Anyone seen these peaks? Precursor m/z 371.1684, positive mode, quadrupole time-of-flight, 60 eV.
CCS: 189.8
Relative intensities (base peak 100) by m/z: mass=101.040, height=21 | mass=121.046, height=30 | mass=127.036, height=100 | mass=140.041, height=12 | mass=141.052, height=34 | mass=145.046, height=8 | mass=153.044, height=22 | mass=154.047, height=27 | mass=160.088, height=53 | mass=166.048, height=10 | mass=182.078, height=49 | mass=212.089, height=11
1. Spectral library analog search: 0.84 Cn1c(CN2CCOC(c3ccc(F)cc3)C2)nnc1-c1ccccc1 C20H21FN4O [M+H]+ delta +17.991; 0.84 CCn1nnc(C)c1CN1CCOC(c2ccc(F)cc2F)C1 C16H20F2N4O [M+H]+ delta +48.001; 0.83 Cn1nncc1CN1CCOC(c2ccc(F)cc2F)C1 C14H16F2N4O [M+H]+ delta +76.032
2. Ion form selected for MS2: [M+H]+
3. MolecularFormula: C20H20F2N4O
4. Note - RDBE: 12
5. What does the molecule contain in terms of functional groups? tertiary amine; benzene ring; morpholine; aryl fluoride
6. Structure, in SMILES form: Cn1c(CN2CCOC(c3ccc(F)cc3F)C2)nnc1-c1ccccc1
